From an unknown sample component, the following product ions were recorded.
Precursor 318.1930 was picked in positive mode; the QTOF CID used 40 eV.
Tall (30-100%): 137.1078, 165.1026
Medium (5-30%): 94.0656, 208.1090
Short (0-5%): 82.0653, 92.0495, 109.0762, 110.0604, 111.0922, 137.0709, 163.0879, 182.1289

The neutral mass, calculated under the [M+H]+ assumption, is 318.1930 - 1.0073 = 317.1857 Da.
Mass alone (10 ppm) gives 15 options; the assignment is C16H23N5O2, error +1.7 ppm, RDBE 8.
Assign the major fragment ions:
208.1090 C10H14N3O2+, loss of C6H10N2
165.1026 C9H13N2O+, loss of C7H11N3O
137.1078 C8H13N2+, loss of C8H11N3O2
111.0922 C6H11N2+, loss of C10H13N3O2
109.0762 C6H9N2+, loss of C10H15N3O2
94.0656 C6H8N+, loss of C10H16N4O2
Fragment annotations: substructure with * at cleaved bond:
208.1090 *C(=O)NCc1c(CC)c(CC)n[nH]c1=O
165.1026 *Cc1c(CC)c(CC)n[nH]c1=O
111.0922 *NCCn1cccc1
109.0762 *NCCn1cccc1
The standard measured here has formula C16H23N5O2 and structure CCc1n[nH]c(=O)c(CNC(=O)NCCn2cccc2)c1CC.
